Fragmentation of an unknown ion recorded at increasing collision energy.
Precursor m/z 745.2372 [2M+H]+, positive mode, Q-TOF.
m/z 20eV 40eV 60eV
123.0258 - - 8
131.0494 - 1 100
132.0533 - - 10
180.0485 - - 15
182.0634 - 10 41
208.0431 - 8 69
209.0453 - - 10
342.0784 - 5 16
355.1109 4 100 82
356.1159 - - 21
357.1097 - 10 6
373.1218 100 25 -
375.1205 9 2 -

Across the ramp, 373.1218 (C19H21N2O4S+) is the base peak at the low end and 131.0494 (C9H7O+) at the high end.
1. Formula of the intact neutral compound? C19H20N2O4S
2. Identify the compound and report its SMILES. CN1C(=O)CC(C(=O)NCCc2ccc(C(=O)O)cc2)C1c1cccs1
